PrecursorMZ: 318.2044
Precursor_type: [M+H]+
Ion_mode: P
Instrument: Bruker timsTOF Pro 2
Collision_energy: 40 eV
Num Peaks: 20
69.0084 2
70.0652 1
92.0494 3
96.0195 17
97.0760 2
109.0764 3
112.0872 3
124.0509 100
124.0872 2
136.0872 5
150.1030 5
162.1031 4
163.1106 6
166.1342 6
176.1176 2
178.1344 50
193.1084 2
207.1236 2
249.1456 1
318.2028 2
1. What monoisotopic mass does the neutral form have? 317.1964
2. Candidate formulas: C14H27F4NO2 (-2.1 ppm), C15H23N7O (+2.3 ppm), C14H28ClN5O (-3.5 ppm), C15H31N3S2 (+3.7 ppm); 16 CHNOPSFCl formulas within 10 ppm
3. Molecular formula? C15H23N7O
4. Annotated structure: CCn1ncc(C(=O)N2CCCCC2c2n[nH]c(C(C)C)n2)n1
